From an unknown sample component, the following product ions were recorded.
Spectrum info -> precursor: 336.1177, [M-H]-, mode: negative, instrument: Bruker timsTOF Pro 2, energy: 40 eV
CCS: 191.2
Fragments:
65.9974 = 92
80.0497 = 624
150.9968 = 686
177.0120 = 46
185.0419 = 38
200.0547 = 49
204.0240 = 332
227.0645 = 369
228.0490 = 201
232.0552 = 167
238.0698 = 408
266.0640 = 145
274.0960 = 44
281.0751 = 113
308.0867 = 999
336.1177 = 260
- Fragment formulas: 308.0867 C17H14N3OS-, 266.0640 C16H12NOS-, 232.0552 C11H10N3OS-, 228.0490 C13H10NOS-, 227.0645 C13H11N2S-, 204.0240 C9H6N3OS-, 150.9968 C6H3N2OS-, 80.0497 C5H6N-
- Elemental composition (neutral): C19H19N3OS
- Elucidated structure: N#CC1(C(=O)Nc2nc3c(s2)CC(c2ccccc2)CC3)CCC1
- Structure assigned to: 1-cyano-N-(6-phenyl-4,5,6,7-tetrahydro-1,3-benzothiazol-2-yl)cyclobutane-1-carboxamide
